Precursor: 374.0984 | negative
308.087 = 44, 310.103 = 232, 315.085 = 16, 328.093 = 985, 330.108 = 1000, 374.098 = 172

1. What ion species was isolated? [M-H]-
2. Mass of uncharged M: 375.1071
3. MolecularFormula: C23H15F2NO2
4. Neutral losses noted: CO2 (carbon dioxide) to 330.108, CH2O2 (formic acid (or H2O + CO)) to 328.093
5. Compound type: Organoheterocyclic compounds > Quinolines and derivatives > Phenylquinolines
6. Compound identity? Brequinar
7. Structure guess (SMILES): Cc1c(-c2ccc(-c3ccccc3F)cc2)nc2ccc(F)cc2c1C(=O)O
8. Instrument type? Orbitrap ID-X, MSn scans merged into one pseudo-MS2
9. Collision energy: stepped or merged NCE 15/20/40/60
